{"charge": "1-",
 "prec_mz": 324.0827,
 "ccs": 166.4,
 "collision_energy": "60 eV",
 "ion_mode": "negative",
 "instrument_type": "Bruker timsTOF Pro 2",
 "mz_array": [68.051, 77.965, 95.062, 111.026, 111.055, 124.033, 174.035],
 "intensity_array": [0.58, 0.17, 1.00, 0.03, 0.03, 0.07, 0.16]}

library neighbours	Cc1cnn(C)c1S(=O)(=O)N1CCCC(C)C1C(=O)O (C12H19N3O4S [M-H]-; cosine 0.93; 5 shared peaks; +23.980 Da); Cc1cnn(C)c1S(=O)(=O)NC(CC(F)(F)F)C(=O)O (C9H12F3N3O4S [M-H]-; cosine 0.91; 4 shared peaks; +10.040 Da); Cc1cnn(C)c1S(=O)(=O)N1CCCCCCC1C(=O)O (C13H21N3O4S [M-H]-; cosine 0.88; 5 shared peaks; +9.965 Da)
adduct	[M-H]-
formula	C14H16FN3O3S
fragments	95.062 C5H7N2-, 77.965 NO2S-
smiles	Cc1cnn(C)c1S(=O)(=O)NC1c2ccc(F)cc2OC1C
